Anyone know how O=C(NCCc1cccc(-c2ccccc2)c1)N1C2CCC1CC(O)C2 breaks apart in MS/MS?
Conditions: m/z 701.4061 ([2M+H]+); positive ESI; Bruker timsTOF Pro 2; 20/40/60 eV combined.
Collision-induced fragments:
w (below 5%)	136.076
m (5-30%)	93.070; 128.108; 154.087
s (above 30% of base peak)	351.207
